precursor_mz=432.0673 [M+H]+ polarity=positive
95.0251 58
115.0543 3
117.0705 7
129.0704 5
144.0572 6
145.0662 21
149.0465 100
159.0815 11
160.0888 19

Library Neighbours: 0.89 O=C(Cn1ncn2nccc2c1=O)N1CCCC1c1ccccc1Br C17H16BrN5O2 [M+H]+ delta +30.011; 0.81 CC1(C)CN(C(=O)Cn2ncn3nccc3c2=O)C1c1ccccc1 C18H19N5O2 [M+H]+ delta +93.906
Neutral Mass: 431.0593
Formula: C18H18BrN5O3
Fragments: 159.0815 C11H11O+; 149.0465 C6H5N4O+; 145.0662 C10H9O+
Rdbe: 12
Smiles: COc1ccc(Br)cc1C1CCCN1C(=O)Cn1ncn2nccc2c1=O
Instrument: Bruker timsTOF Pro 2
Collision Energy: 60 eV
Ccs: 186.7
